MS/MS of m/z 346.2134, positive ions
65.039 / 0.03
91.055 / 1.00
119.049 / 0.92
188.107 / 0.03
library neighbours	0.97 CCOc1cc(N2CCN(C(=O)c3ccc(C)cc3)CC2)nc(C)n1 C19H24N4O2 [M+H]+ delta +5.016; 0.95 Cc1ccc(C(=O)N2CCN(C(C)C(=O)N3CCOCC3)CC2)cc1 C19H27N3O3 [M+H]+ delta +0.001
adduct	[M+H]+
formula	C19H27N3O3
fragments	119.049 C8H7O+; 91.055 C7H7+; 65.039 C5H5+
smiles	Cc1ccccc1C(=O)N1CCN(C(C)C(=O)N2CCOCC2)CC1
name	2-[4-(2-methylbenzoyl)piperazin-1-yl]-1-(morpholin-4-yl)propan-1-one
instrument	Bruker timsTOF Pro 2
collision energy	60 eV
ccs	189.7
